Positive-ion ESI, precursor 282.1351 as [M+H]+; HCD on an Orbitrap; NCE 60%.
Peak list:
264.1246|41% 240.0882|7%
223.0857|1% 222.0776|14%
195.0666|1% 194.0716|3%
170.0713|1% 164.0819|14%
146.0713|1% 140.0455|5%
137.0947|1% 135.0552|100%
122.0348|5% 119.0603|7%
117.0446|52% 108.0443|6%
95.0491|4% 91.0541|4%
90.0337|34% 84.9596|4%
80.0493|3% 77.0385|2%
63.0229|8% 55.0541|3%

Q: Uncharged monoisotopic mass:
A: 281.1277
Q: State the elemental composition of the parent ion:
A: C15H16N5O+
Q: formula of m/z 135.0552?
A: C7H7N2O+
Q: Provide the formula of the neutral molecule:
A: C15H15N5O
Q: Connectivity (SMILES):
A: Cc1nc(C(=O)Nc2cc3n(n2)CCCC3)ccc1C#N
